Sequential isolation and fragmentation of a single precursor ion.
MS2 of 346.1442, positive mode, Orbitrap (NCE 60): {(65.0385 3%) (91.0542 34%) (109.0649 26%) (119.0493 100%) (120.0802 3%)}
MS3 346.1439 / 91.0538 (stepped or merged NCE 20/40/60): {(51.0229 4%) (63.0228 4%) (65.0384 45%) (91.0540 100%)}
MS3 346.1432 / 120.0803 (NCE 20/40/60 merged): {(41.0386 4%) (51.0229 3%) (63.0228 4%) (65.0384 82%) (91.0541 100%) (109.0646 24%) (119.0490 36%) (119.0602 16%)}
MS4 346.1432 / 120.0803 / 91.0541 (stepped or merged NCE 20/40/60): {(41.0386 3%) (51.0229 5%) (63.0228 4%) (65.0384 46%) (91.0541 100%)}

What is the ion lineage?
C22H20NO3+, minus C15H13NO3 gives C7H7+
Which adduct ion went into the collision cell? [M+H]+
Which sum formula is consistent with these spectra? C22H19NO3
Which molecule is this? 3-[(3-methylbenzoyl)amino]phenyl 3-methylbenzoate
Structure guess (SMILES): Cc1cccc(C(=O)Nc2cccc(OC(=O)c3cccc(C)c3)c2)c1
